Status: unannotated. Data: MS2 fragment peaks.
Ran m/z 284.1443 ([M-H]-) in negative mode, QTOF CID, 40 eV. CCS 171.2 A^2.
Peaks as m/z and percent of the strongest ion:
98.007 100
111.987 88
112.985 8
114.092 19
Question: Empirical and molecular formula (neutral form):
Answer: C13H23N3O2S
Question: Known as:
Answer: 3-(2-hydroxy-2-methylpropyl)-1-[(2-methyl-1,3-thiazol-5-yl)methyl]-3-(propan-2-yl)urea
Question: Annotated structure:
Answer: Cc1ncc(CNC(=O)N(CC(C)(C)O)C(C)C)s1
